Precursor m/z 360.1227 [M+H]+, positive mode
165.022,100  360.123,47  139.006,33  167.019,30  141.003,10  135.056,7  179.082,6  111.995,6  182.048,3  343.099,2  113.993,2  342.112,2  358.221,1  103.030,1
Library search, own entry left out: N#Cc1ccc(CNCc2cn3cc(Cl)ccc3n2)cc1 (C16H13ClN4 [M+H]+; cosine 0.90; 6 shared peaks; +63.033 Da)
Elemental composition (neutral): C17H18ClN5O2
Write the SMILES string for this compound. c1cc(Cl)cn2cc(CNC(=O)c3n[nH]c4c3CC(C)OC4C)nc12
MS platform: Bruker timsTOF Pro 2
CE: 20/40/60 eV combined
CCS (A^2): 190.2
